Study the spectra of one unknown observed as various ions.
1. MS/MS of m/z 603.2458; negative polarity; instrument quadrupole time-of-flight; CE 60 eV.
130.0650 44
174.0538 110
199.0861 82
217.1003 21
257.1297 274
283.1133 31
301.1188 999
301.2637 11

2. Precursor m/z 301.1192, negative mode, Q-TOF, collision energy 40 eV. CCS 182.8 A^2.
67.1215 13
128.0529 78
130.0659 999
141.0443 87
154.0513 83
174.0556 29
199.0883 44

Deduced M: 302.1265 from 603.2458 as [2M-H]-; 302.1265 from 301.1192 as [M-H]-.
{"formula": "C16H18N2O4", "fragments": "from the [M-H]- precursor, 199.0883 C12H11N2O-; 154.0513 C7H8NO3-; 141.0443 C9H5N2-; 130.0659 C9H8N-", "smiles": "Cn1cc(C(=O)N2CCOCC2CC(=O)O)c2ccccc21"}
